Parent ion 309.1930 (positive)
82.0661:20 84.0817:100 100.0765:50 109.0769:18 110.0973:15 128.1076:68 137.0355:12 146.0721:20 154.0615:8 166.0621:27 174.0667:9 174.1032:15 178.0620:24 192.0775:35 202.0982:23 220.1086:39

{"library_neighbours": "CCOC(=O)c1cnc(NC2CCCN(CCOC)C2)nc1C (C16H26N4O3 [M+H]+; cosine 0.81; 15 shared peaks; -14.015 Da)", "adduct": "[M+H]+", "neutral_mass": "308.1848", "formula": "C15H24N4O3", "groups": "ester; alcohol; tertiary amine; piperidine; pyrimidine", "smiles": "CCOC(=O)c1cnc(NC2CCCN(CCO)C2)nc1C", "instrument": "Bruker timsTOF Pro 2", "collision_energy": "60 eV", "ccs": "176.4"}
